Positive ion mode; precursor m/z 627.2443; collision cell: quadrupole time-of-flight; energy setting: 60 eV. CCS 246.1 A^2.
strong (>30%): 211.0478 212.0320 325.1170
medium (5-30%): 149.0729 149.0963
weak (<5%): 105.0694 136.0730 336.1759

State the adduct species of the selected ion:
[2M+Na]+
What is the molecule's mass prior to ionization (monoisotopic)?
302.1267
Give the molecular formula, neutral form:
C16H18N2O4
What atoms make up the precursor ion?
C32H36N4NaO8+
What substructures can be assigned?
carboxylic acid, amide, benzene ring
Resolved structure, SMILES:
CCC(C)(CC(=O)O)NC(=O)c1coc(-c2ccccc2)n1
